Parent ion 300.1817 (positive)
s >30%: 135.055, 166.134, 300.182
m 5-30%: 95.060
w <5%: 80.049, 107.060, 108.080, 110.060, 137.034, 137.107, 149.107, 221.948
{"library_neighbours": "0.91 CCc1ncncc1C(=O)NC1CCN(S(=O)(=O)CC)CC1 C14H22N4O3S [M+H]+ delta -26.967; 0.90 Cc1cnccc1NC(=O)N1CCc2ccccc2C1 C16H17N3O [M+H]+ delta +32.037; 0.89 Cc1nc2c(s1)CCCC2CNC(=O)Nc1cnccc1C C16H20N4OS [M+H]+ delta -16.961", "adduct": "[M+H]+", "formula": "C16H21N5O", "fragments": "166.134 C9H16N3+; 135.055 C7H7N2O+; 95.060 C5H7N2+", "smiles": "O=C(Nc1ccnc(C)c1)N1CCC(Cc2cnn(C)c2)C1", "instrument": "Orbitrap ID-X", "collision_energy": "NCE 15/20/30/60 merged"}
